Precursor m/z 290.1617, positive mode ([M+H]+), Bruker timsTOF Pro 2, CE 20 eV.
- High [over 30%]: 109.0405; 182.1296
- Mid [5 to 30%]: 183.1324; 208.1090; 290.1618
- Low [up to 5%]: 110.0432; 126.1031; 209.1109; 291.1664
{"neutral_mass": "289.1539", "formula": "C14H19N5O2", "precursor_ion": "C14H20N5O2+", "groups": "amide, piperidine, pyrazole", "smiles": "Cc1[nH]ncc1C(=O)N1CCCC(c2noc(CC)n2)C1"}
